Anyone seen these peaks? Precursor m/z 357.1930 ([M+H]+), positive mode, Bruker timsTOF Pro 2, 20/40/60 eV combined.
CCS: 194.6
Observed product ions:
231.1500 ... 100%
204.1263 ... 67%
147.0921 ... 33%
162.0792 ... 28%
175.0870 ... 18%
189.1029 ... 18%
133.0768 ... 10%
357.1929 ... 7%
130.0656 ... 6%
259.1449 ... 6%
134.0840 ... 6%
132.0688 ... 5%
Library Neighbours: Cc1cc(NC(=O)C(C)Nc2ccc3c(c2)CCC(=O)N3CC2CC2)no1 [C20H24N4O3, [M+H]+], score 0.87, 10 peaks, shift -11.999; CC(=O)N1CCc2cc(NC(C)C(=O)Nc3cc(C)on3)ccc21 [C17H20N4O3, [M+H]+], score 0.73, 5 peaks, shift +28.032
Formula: C19H24N4O3
Fragments: 231.1500 C14H19N2O+; 204.1263 C12H16N2O+; 189.1029 C11H13N2O+; 175.0870 C10H11N2O+; 162.0792 C9H10N2O+; 147.0921 C9H11N2+; 133.0768 C8H9N2+; 130.0656 C9H8N+
Groups: amide; lactam; aniline nitrogen; benzene ring
Smiles: CCCN1C(=O)CCc2cc(NC(C)C(=O)Nc3cc(C)on3)ccc21
